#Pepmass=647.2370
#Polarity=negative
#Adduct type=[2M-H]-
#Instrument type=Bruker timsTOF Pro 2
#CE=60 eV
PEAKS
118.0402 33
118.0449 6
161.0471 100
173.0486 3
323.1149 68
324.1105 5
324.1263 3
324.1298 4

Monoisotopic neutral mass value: 324.1222. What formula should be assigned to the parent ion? C34H31N8O6-. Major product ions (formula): 323.1149 C17H15N4O3-; 173.0486 C8H5N4O-; 161.0471 C7H5N4O-; 118.0402 C6H4N3-. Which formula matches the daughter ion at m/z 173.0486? C8H5N4O-. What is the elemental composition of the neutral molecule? C17H16N4O3. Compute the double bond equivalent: 12. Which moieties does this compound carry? carboxylic acid, amide, benzene ring. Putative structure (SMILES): O=C(NCC(Cc1ccccc1)C(=O)O)c1ccc2[nH]nnc2c1.
